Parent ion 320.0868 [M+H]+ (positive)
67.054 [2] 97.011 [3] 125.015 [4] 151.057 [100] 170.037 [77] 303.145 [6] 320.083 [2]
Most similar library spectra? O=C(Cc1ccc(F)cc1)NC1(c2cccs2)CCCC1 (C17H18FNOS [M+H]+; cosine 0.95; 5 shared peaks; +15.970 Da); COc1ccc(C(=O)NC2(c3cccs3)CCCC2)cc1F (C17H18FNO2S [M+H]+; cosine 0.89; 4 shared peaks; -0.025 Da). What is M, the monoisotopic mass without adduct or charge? 319.0798. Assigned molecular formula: C17H18ClNOS. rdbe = 9. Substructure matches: amide, benzene ring, thiophene, aryl chloride. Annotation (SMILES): O=C(Cc1ccccc1Cl)NC1(c2cccs2)CCCC1. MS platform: Orbitrap ID-X. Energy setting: 20% (normalized).
